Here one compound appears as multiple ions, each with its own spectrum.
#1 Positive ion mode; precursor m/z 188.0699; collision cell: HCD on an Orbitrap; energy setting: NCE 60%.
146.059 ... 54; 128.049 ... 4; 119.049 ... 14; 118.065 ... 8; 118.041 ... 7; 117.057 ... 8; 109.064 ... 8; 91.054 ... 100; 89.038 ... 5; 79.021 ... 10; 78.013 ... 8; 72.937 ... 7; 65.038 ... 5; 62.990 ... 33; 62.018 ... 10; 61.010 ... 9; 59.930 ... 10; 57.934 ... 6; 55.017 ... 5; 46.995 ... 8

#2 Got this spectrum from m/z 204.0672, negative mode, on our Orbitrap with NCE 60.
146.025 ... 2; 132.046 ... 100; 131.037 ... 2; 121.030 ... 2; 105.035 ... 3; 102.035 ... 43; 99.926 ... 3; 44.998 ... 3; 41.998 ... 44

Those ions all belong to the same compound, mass 205.0732 from 188.0699 as [M+H-H2O]+, 205.0745 from 204.0672 as [M-H]-.
Q: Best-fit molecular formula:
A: C11H11NO3
Q: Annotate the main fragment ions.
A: from the [M-H]- precursor, 132.046 C8H6NO-, 102.035 C7H4N-, 41.998 CNO-
Q: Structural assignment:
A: O=C(O)CCN1Cc2ccccc2C1=O
